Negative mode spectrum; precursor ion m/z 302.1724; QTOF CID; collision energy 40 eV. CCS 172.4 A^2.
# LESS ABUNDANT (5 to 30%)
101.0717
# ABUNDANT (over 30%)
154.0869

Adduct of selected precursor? [M+HCOO]-. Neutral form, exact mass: 257.1739. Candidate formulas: C12H23N3O3 (+1.0 ppm), C10H20FN7 (-8.7 ppm), C12H23F4N (-9.6 ppm). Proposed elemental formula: C12H23N3O3. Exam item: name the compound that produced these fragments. 3-(oxan-4-yl)-3-{[(propan-2-yl)carbamoyl]amino}propanamide. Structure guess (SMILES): CC(C)NC(=O)NC(CC(N)=O)C1CCOCC1.
